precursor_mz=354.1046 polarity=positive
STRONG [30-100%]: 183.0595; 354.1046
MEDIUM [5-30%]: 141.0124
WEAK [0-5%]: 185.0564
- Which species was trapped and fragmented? [M+H]+
- Neutral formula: C16H20ClN3O2S
- For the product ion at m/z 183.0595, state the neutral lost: C8H10ClNO
- Resolved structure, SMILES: COc1cc(Cl)c(C)cc1NC(=O)CSc1nccn1C(C)C
- MS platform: Bruker timsTOF Pro 2
- Energy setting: 20 eV
- Collision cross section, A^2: 190.0
